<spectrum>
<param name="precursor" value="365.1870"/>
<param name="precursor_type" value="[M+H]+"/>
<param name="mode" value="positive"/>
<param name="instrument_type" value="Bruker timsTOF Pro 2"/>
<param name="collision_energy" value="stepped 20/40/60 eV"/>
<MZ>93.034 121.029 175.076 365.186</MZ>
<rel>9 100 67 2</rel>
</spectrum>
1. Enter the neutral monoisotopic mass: 364.1787
2. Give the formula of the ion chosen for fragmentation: C22H25N2O3+
3. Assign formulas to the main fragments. 175.076 C11H11O2+; 121.029 C7H5O2+; 93.034 C6H5O+
4. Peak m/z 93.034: C6H5O+
5. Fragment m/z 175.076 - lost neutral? C11H14N2O
6. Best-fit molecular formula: C22H24N2O3
7. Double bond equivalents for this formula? 12
8. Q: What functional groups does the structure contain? amide; benzene ring
9. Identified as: 1-{5-[4-(cyclopropylmethoxy)benzoyl]-2,3,4,5-tetrahydro-1H-1,5-benzodiazepin-1-yl}ethan-1-one
10. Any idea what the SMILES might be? c1cccc2c1N(C(C)=O)CCCN2C(=O)c1ccc(OCC2CC2)cc1
